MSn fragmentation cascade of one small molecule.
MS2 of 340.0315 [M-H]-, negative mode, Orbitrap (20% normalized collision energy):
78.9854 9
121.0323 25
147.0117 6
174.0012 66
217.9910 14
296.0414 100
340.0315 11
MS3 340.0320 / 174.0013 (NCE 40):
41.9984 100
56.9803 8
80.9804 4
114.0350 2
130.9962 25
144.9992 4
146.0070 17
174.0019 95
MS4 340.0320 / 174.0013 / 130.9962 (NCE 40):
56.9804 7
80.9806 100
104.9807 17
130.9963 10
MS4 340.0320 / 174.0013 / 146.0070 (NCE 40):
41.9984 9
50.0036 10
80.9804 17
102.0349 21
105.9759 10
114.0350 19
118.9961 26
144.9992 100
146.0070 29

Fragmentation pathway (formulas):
C14H14NO5S2-, minus C5H10O4S gives C9H4NOS-, minus CHNO gives C8H3S-
C14H14NO5S2-, minus C5H10O4S gives C9H4NOS-, minus CO gives C8H4NS-
Q: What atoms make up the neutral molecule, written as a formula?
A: C14H15NO5S2
Q: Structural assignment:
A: CC(C)S(=O)(=O)CC(=O)Nc1ccc2sc(C(=O)O)cc2c1
